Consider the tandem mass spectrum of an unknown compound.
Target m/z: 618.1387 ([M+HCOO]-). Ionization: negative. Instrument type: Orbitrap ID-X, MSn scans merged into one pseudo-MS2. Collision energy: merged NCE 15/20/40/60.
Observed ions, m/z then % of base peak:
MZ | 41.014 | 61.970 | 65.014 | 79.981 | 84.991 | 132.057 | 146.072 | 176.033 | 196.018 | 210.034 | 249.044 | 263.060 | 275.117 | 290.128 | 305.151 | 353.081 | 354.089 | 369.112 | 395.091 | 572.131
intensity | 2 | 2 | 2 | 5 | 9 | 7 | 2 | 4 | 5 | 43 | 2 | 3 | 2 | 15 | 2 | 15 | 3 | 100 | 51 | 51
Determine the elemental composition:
C25H22F3N7O4S
SMILES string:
CN(c1ccc(NC(=O)Nc2ccc(OC(F)(F)F)cc2)cc1)c1ccnc(Nc2cccc(S(N)(=O)=O)c2)n1
